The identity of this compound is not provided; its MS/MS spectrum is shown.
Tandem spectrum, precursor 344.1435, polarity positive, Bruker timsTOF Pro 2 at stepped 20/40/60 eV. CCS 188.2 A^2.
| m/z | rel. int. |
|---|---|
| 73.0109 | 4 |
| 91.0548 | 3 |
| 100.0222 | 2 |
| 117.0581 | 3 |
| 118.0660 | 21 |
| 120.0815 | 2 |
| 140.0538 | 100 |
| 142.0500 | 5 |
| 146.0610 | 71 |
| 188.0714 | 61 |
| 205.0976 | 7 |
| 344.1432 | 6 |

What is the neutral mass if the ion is [M+H]+? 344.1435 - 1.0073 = 343.1362 Da.
Accurate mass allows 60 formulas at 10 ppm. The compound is C18H21N3O2S (+2.3 ppm, 10 rings plus double bonds).
Working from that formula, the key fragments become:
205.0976 C11H13N2O2+, loss of C7H9NS
188.0714 C11H10NO2+, loss of C7H12N2S
146.0610 C9H8NO+, loss of C9H14N2OS
140.0538 C7H10NS+, loss of C11H12N2O2
118.0660 C8H8N+, loss of C10H14N2O2S
117.0581 C8H7N+, loss of C10H15N2O2S
These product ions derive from CC(=O)N1CCc2cc(C(=O)NC(C)(C)c3nc(C)cs3)ccc21, molecular formula C18H21N3O2S.
